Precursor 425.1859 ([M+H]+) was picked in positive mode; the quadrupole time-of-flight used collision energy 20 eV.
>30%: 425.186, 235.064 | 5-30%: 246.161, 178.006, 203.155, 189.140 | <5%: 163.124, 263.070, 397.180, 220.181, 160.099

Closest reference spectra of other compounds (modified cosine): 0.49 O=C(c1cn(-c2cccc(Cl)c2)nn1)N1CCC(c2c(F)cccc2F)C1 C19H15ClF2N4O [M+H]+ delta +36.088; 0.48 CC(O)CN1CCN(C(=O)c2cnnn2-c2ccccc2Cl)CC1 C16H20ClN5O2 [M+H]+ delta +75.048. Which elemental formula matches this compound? C22H25ClN6O. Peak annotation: 263.070 C12H12ClN4O+; 203.155 C13H19N2+; 163.124 C10H15N2+. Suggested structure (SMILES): CC(CNC(=O)c1cnnn1-c1ccccc1Cl)N1CCN(c2ccccc2)CC1.
